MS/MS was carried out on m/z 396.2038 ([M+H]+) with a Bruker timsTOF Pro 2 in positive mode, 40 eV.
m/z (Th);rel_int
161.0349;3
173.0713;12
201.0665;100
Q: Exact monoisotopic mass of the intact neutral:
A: 395.1957
Q: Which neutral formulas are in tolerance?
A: C21H25N5O3 (+2.0 ppm), C14H30FN7OS2 (+7.1 ppm), C15H29F4NO6 (+8.7 ppm); 63 CHNOPSFCl formulas within 10 ppm
Q: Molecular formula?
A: C21H25N5O3
Q: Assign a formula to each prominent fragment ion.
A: 201.0665 C11H9N2O2+, 173.0713 C10H9N2O+, 161.0349 C8H5N2O2+
Q: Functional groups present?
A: amide, benzene ring, piperidine, imidazole
Q: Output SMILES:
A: CC(C)c1nc(C2CCN(C(=O)c3ccc4c(c3)[nH]c(=O)n4C3CC3)CC2)no1
